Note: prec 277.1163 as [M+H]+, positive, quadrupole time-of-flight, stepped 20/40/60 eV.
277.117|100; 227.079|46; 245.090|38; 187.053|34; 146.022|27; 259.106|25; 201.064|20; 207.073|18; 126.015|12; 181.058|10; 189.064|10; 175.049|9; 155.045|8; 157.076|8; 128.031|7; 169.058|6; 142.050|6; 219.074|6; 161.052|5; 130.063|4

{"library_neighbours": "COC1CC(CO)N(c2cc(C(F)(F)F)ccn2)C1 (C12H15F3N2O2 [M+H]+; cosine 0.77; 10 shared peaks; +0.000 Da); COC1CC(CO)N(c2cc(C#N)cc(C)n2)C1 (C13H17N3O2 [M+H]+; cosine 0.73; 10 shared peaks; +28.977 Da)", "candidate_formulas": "C12H15F3N2O2 (+1.7 ppm), C6H18ClFN6O3 (-8.2 ppm), C18H13FN2 (+9.9 ppm); 22 CHNOPSFCl formulas within 10 ppm", "formula": "C12H15F3N2O2", "precursor_ion": "C12H16F3N2O2+", "fragments": "259.106 C12H14F3N2O+, 245.090 C11H12F3N2O+, 227.079 C11H10F3N2+, 201.064 C9H8F3N2+, 146.022 C6H3F3N+", "smiles": "COC1CC(CO)N(c2cccc(C(F)(F)F)n2)C1", "name": "[(2S,4R)-4-methoxy-1-[6-(trifluoromethyl)pyridin-2-yl]pyrrolidin-2-yl]methanol"}
